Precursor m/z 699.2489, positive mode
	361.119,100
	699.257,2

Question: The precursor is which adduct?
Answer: [2M+Na]+
Question: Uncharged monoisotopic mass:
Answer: 338.1291
Question: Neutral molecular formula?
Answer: C17H15FN6O
Question: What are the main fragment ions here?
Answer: 361.119 C17H15FN6NaO+
Question: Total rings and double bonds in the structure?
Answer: 13
Question: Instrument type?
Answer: Bruker timsTOF Pro 2
Question: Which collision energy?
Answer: 20 eV
Question: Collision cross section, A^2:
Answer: 250.6
